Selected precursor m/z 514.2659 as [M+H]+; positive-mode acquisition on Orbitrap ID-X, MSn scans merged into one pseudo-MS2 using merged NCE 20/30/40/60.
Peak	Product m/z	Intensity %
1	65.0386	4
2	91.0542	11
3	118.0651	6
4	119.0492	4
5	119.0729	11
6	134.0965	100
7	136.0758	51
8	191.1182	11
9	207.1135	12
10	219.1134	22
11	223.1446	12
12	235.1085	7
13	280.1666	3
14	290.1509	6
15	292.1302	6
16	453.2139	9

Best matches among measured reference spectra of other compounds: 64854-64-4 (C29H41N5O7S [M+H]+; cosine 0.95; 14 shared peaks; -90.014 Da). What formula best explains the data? C26H35N5O6. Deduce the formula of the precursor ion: C26H36N5O6+. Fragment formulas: 223.1446 C12H19N2O2+, 219.1134 C12H15N2O2+, 207.1135 C11H15N2O2+, 136.0758 C8H10NO+, 134.0965 C9H12N+. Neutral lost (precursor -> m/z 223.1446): C14H17N3O4. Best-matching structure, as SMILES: C(O)CNC(=O)C(Cc1ccccc1)N(C)C(=O)CNC(=O)C(C)NC(=O)C(N)Cc1ccc(O)cc1. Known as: DAMGO.
